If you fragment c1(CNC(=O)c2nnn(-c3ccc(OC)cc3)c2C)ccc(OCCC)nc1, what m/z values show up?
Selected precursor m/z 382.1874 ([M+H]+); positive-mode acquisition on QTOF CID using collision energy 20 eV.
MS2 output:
```text
382.1883   1.00
150.0918   0.79
233.1041   0.62
108.0448   0.41
216.0776   0.12
340.1410   0.11
188.0711   0.06
245.1042   0.05
162.0920   0.03
138.0917   0.02
```
CCS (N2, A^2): 207.7
